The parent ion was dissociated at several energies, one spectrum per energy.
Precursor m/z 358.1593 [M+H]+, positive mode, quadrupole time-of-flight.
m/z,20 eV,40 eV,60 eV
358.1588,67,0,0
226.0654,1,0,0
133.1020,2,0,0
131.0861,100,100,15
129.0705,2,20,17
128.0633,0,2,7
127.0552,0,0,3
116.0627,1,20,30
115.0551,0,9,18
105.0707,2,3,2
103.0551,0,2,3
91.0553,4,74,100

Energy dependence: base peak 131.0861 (C10H11+) at low CE -> 91.0553 (C7H7+) at high CE.
Major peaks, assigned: 131.0861 C10H11+; 129.0705 C10H9+; 116.0627 C9H8+; 115.0551 C9H7+; 91.0553 C7H7+. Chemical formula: C19H23N3O2S. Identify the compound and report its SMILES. O=S(=O)(c1cccnc1)N1CCN(Cc2ccccc2C2CC2)CC1. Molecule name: 1-[(2-cyclopropylphenyl)methyl]-4-(pyridine-3-sulfonyl)piperazine.
